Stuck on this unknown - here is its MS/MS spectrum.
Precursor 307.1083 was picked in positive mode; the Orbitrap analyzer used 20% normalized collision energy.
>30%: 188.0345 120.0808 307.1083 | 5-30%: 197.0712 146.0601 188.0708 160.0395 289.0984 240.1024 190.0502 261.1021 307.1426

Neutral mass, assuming [M+H]+: 307.1083 - 1.0073 = 306.1010 Da.
Filtering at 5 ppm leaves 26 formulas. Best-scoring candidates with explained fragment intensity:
C15H15FN2O4 -1.8 ppm, 98%
C18H14N2O3 +1.9 ppm, 100%
C8H15FN8O2S -4.1 ppm, 98%
Record: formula C18H14N2O3; mass accuracy +1.9 ppm; RDBE 13; chosen by fragment support.
Peak-by-peak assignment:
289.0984 C18H13N2O2+, loss of water (H2O)
240.1024 C15H14NO2+, loss of C3HNO
197.0712 C12H9N2O+, loss of C6H6O2
190.0502 C10H8NO3+, loss of C8H7N
188.0708 C11H10NO2+, loss of C7H5NO
188.0345 C10H6NO3+, loss of C8H9N
160.0395 C9H6NO2+, loss of C9H9NO
146.0601 C9H8NO+, loss of C9H7NO2
120.0808 C8H10N+, loss of C10H5NO3
These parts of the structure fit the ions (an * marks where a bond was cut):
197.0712 *C=C(C#N)C(=O)N1CCc2ccccc21
190.0502 *C(=O)C(C#N)=Cc1ccc(O)c(O)c1
188.0345 *C(=O)C(C#N)=Cc1ccc(O)c(O)c1
160.0395 *C(C#N)=Cc1ccc(O)c(O)c1
Compound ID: Tyrphostin AG 528; molecular formula C18H14N2O3; SMILES N#CC(=Cc1ccc(O)c(O)c1)C(=O)N1CCc2ccccc21
